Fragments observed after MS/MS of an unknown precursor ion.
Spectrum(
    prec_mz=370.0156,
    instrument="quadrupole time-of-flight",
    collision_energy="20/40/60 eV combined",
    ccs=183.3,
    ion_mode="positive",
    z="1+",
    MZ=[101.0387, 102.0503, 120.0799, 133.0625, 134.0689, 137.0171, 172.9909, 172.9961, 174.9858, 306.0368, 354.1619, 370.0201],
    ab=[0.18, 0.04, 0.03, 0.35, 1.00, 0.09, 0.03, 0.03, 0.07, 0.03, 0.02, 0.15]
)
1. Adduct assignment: [M+Na]+
2. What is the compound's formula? C13H15Cl2N3O2S
3. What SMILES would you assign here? Cc1nnc(CS(=O)(=O)C(C)c2ccc(Cl)c(Cl)c2)n1C
